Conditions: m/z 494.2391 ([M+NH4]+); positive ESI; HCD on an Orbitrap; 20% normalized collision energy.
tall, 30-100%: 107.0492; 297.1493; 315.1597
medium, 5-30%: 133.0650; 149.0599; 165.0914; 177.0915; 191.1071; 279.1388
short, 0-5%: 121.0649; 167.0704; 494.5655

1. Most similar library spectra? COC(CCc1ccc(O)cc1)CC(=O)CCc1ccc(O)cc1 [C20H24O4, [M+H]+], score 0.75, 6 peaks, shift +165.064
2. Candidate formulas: C20H29N8O4P (+0.7 ppm), C25H32O9 (+1.3 ppm), C19H34ClN6O4P (-3.1 ppm); 122 CHNOPSFCl formulas within 5 ppm
3. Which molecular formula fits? C25H32O9
4. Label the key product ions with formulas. 315.1597 C19H23O4+, 297.1493 C19H21O3+, 191.1071 C12H15O2+, 177.0915 C11H13O2+, 165.0914 C10H13O2+, 149.0599 C9H9O2+, 133.0650 C9H9O+, 107.0492 C7H7O+
5. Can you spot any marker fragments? 107.0492 = hydroxybenzyl
6. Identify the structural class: Linear diarylheptanoids
7. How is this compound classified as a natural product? Shikimates and Phenylpropanoids; Diarylheptanoids
8. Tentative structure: O=C(CCc1ccc(O)cc1)CC(CCc1ccc(O)cc1)OC1OC(CO)C(O)C(O)C1O
9. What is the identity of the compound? 1,7-bis(4-hydroxyphenyl)-5-[(2R,3R,4S,5S,6R)-3,4,5-trihydroxy-6-(hydroxymethyl)oxan-2-yl]oxyheptan-3-one
10. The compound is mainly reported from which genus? Betula
